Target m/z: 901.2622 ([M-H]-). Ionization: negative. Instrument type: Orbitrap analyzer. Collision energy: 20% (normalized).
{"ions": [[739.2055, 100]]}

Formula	C39H50O24
Fragments	739.2055 C33H39O19-
Smiles	CC1OC(OCC2OC(Oc3c(-c4ccc(O)cc4)oc4cc(OC5OC(CO)C(O)C(O)C5OC5OC(C)C(O)C(O)C5O)cc(O)c4c3=O)C(O)C(O)C2O)C(O)C(O)C1O
